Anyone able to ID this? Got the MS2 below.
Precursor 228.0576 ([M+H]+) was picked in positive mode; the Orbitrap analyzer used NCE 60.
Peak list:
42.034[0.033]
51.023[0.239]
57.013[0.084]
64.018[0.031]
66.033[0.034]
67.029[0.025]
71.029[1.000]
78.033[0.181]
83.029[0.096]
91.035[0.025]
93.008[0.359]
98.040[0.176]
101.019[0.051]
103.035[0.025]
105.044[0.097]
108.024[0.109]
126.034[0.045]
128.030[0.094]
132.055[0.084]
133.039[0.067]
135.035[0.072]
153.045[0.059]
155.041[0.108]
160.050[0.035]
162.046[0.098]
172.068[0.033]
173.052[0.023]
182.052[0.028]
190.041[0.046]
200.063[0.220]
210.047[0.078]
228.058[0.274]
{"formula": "C9H7F2N3O2", "groups": "carboxylic acid, pyrazole, pyrimidine", "smiles": "n1c(C)cc(C(F)F)n2ncc(C(=O)O)c12"}
